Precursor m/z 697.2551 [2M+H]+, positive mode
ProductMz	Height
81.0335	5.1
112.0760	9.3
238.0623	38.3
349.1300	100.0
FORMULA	C19H16N4O3
FRAGMENTS	349.1300 C19H17N4O3+, 238.0623 C13H8N3O2+, 112.0760 C6H10NO+, 81.0335 C5H5O+
SMILES	CN(Cc1ccco1)C(=O)Nc1ccc(Oc2cccc(C#N)c2)nc1
INSTRUMENT	Bruker timsTOF Pro 2
COLLISION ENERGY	40 eV
CCS	258.2
